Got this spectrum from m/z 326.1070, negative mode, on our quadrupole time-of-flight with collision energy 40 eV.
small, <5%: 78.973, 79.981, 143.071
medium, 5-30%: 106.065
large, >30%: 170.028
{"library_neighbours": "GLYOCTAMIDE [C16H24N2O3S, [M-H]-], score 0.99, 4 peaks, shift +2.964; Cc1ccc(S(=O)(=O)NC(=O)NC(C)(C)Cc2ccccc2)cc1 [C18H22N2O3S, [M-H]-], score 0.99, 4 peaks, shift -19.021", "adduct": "[M-H]-", "candidate_formulas": "C15H21NO5S (+0.7 ppm), C12H19F2NO7 (+4.0 ppm), C14H22N3O2PS (-8.4 ppm); 48 CHNOPSFCl formulas within 10 ppm", "formula": "C15H21NO5S", "precursor_ion": "C15H20NO5S-", "smiles": "OC(=O)C(CNS(=O)(=O)c1cccc(C)c1)C1CCOCC1"}
